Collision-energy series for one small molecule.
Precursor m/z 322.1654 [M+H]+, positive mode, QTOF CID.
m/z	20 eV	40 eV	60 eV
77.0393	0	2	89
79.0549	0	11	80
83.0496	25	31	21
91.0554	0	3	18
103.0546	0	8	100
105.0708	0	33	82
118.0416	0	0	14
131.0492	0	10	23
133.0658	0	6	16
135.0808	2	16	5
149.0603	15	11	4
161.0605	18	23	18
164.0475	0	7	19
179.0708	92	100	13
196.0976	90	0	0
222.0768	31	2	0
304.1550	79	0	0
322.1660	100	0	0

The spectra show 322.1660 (C17H24NO5+) as the strongest signal at low energy, with 103.0546 (C8H7+) taking its place at high energy.
FORMULA: C17H23NO5
SMILES: COc1cc(C(=O)O)ccc1CCNC(=O)C1CC(C)OC1C
